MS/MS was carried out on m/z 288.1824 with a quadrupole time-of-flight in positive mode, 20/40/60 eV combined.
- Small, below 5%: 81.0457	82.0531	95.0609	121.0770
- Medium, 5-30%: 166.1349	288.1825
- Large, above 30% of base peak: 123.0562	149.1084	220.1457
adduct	[M+H]+
neutral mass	287.1746
formula	C15H21N5O
rdbe	8
groups	amide; piperidine; imidazole; pyrazole
smiles	O=C(CCn1cccn1)N1CCC(Cc2ncc[nH]2)CC1
